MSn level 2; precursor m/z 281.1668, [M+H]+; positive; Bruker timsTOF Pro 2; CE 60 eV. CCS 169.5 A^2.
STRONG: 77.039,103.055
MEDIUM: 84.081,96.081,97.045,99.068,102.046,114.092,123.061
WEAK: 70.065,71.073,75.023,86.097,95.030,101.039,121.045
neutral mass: 280.1587
fragments: 123.061 C8H8F+; 114.092 C6H12NO+; 103.055 C8H7+; 102.046 C8H6+; 97.045 C6H6F+; 96.081 C6H10N+; 84.081 C5H10N+; 77.039 C6H5+
diagnostic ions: 77.039 = phenyl
formula: C15H21FN2O2
rdbe: 6
smiles: CC1CN(CC(=O)NC(C)c2ccc(F)cc2)CCO1
